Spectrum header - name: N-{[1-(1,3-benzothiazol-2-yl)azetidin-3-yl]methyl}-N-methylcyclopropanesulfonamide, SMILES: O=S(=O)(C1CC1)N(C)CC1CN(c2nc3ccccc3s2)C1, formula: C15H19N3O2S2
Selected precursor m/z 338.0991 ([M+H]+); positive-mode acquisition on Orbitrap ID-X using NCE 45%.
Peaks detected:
mz,Height %,assignment
148.0426,13,C5H10NO2S+
163.0324,99,C8H7N2S+
174.0372,12,C10H8NS+
175.0322,6,C9H7N2S+
189.0480,100,C10H9N2S+
190.0558,15,C10H10N2S+
203.0638,6,C11H11N2S+
338.0988,8,C15H20N3O2S2+
